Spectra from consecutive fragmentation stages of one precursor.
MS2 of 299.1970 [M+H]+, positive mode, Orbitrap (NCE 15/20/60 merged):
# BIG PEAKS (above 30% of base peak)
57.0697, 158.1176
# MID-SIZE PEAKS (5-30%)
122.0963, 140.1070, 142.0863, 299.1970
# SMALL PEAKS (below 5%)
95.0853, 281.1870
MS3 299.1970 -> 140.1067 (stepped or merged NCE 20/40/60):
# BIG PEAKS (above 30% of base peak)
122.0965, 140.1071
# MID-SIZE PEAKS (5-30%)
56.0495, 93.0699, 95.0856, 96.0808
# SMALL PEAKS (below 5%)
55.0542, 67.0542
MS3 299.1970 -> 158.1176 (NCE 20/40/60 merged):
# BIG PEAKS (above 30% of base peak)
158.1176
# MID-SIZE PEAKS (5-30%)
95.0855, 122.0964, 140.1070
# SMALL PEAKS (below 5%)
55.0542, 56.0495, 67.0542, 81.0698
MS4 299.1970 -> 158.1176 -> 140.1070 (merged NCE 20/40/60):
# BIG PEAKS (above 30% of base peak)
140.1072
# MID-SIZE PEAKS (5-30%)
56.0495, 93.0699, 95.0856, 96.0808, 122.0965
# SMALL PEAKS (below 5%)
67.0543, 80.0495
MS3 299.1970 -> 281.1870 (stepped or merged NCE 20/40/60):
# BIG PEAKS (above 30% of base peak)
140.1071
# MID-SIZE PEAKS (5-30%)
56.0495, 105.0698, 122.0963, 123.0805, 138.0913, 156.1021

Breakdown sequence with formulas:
C15H27N2O4+ -(C7H13NO3)-> C8H14NO+
C15H27N2O4+ -(C7H11NO2)-> C8H16NO2+ -(H2O)-> C8H14NO+
C15H27N2O4+ -(H2O)-> C15H25N2O3+
Top-ranked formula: C15H26N2O4
Identify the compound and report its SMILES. CC(C)(C)C(=O)NCC(=O)N1CCC(CCC(=O)O)CC1
